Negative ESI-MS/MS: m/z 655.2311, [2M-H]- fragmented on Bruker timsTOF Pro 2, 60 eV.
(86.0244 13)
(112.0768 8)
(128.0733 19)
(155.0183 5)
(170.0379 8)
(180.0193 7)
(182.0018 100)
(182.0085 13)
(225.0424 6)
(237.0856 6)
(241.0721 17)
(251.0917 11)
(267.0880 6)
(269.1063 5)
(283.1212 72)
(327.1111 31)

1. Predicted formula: C15H21ClN2O4
2. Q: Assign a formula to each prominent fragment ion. 327.1111 C15H20ClN2O4-; 283.1212 C14H20ClN2O2-; 182.0018 C8H5ClNO2-; 128.0733 C6H10NO2-; 86.0244 C3H4NO2-
3. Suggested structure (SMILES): COc1cc(Cl)c(C)cc1NC(=O)CN(CC(=O)O)C(C)C
